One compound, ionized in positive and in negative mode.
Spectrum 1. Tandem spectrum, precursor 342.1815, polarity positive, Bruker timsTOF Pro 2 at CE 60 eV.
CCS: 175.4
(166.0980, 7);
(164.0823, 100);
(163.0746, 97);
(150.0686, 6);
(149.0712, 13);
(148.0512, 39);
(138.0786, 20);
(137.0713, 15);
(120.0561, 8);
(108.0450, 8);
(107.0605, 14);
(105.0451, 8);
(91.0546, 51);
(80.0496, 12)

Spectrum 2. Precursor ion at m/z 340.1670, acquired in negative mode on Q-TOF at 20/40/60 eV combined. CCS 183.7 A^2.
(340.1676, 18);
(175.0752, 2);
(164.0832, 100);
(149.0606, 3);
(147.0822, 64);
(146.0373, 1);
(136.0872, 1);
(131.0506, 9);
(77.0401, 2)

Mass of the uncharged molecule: 341.1742 from 342.1815 as [M+H]+; 341.1743 from 340.1670 as [M-H]-.
{"formula": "C19H23N3O3", "fragments": "from the [M+H]+ precursor, 164.0823 C8H10N3O+, 163.0746 C10H11O2+, 148.0512 C7H6N3O+, 138.0786 C7H10N2O+, 91.0546 C7H7+", "smiles": "C(=O)(N1CCc2nn(C)c(=O)cc2C1)C(C)(O)CCc1ccccc1"}
